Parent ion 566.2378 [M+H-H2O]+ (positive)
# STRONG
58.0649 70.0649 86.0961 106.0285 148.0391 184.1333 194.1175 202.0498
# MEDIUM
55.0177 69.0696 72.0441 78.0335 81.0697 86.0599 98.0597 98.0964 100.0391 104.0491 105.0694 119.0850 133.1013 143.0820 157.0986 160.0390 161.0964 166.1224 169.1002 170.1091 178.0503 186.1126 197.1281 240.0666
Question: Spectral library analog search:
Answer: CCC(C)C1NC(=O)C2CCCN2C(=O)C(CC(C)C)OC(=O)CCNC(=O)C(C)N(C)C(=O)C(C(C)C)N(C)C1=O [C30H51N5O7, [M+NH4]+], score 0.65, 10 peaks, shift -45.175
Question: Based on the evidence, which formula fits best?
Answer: C31H37NO10
Question: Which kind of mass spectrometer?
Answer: Orbitrap ID-X
Question: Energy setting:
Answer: NCE 60%
